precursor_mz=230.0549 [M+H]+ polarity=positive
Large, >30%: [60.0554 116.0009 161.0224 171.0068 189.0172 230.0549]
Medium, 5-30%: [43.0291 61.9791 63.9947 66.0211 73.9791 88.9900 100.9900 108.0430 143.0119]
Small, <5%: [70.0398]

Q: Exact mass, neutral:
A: 229.0479
Q: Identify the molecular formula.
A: C6H8ClN7O
Q: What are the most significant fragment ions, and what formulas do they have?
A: 171.0068 C5H4ClN4O+, 143.0119 C4H4ClN4+, 108.0430 C4H4N4+, 70.0398 C2H4N3+, 60.0554 CH6N3+, 43.0291 CH3N2+
Q: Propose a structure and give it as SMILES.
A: NC(N)=NC(=O)c1nc(Cl)c(N)nc1N
Q: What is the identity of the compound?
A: Amiloride
Q: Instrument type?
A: Orbitrap ID-X, MSn scans merged into one pseudo-MS2
Q: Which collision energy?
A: NCE 20/30/40/60 merged
